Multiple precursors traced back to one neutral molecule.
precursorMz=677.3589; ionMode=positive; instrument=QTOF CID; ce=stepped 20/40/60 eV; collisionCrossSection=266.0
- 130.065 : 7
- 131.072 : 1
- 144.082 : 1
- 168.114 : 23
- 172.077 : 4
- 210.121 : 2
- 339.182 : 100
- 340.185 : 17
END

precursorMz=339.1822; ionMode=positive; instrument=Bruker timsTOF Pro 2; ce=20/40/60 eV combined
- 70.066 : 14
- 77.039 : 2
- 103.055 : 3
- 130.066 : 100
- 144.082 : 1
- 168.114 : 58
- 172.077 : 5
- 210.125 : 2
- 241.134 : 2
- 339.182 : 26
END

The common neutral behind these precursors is 338.1758 from 677.3589 as [2M+H]+, 338.1749 from 339.1822 as [M+H]+.
FORMULA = C19H22N4O2
FRAGMENTS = from the [M+H]+ precursor, 172.077 C11H10NO+, 168.114 C8H14N3O+, 130.066 C9H8N+, 70.066 C4H8N+
SMILES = CCc1nc(C2CCCN2C(=O)CCc2c[nH]c3ccccc23)no1
